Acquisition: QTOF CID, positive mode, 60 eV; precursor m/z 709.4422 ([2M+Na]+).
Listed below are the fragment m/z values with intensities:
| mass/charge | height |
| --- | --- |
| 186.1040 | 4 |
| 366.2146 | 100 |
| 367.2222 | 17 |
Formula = C20H29N3O2
Precursor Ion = C40H58N6NaO4+
Fragments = 366.2146 C20H29N3NaO2+; 186.1040 C11H12N3+
Name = 5-{2-[(cyclohexylmethyl)(methyl)amino]acetyl}-4-methyl-2,3,4,5-tetrahydro-1H-1,5-benzodiazepin-2-one
Smiles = CC1CC(=O)Nc2ccccc2N1C(=O)CN(C)CC1CCCCC1
